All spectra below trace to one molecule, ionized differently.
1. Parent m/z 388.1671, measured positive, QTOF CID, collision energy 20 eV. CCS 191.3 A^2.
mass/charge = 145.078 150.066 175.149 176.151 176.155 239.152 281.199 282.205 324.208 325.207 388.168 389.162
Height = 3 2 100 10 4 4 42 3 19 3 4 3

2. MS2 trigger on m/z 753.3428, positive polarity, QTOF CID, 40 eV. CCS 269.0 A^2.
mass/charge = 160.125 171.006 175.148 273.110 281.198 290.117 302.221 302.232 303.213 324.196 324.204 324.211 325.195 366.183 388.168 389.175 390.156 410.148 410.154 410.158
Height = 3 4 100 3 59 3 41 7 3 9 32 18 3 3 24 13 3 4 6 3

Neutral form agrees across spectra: 365.1779 from 388.1671 as [M+Na]+, 365.1768 from 753.3428 as [2M+Na]+.
FORMULA: C18H27N3O3S
FRAGMENTS: from the [2M+Na]+ precursor, 175.148 C13H19+
SMILES: CCCn1c(O)nnc1S(=O)(=O)Cc1c(C)cc(C(C)(C)C)cc1C
